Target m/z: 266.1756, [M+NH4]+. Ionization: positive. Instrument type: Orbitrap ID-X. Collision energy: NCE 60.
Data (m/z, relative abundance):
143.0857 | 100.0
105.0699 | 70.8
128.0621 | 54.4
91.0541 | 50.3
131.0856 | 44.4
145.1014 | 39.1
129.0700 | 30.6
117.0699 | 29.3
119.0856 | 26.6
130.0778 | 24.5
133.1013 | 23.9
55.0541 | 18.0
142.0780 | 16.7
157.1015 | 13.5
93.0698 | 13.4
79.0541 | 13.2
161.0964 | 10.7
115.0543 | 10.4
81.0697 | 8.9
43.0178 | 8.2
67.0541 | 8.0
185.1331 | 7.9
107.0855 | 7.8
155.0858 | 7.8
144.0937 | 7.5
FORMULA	C15H20O3
CLASS	Prenol lipids / Terpene lactones
GROUPS	lactone, epoxide
SMILES	C=C1C(=O)OC23C1CCC(C)C2CCC1(C)OC13
NAME	Arteannuin B
MAIN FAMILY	Asteraceae
